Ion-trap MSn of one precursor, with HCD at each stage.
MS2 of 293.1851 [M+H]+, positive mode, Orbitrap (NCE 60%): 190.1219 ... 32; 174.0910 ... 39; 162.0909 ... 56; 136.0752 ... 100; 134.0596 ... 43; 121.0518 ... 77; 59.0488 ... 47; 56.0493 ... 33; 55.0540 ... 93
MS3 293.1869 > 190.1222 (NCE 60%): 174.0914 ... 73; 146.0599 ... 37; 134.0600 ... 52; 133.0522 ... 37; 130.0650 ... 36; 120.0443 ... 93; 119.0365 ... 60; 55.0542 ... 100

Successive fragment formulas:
C16H25N2O3+ -(C4H9NO2)-> C12H16NO+
Q: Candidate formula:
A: C16H24N2O3
Q: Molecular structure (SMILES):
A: COc1ccccc1N1CCC(NC(=O)C(C)OC)CC1
